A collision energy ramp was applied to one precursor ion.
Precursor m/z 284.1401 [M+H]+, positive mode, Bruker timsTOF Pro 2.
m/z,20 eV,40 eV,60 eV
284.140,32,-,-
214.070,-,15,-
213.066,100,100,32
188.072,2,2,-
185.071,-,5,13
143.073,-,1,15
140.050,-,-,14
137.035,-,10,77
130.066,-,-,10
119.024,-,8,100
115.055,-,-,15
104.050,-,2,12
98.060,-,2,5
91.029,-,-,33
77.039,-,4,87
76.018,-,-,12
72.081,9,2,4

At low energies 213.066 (C12H9N2O2+) dominates the spectrum; 119.024 (C6H3N2O+) does so at high energies.
- Which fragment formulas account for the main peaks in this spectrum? 213.066 C12H9N2O2+; 185.071 C11H9N2O+; 143.073 C10H9N+; 140.050 C10H6N+; 137.035 C6H5N2O2+; 119.024 C6H3N2O+; 91.029 C5H3N2+; 77.039 C6H5+
- Which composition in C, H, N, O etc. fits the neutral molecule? C16H17N3O2
- 2D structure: O=C(Nc1ccnc(Oc2ccccc2)c1)N1CCCC1
- Library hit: N-(2-phenoxypyridin-4-yl)pyrrolidine-1-carboxamide
